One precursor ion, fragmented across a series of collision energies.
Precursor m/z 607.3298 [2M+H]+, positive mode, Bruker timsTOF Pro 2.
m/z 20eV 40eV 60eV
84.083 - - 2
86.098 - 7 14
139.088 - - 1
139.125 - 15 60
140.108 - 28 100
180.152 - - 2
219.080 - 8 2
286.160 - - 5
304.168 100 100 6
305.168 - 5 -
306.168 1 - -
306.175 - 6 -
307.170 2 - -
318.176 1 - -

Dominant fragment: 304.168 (C13H26N3O3S+) at low energy, 140.108 (C8H14NO+) at high energy.
FRAGMENTS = 304.168 C13H26N3O3S+, 140.108 C8H14NO+, 139.125 C8H15N2+, 86.098 C5H12N+
FORMULA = C13H25N3O3S
SMILES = N1(CCNS(=O)(=O)N2CCCCC2)CCCCCC1=O
NAME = N-[2-(2-oxoazepan-1-yl)ethyl]piperidine-1-sulfonamide
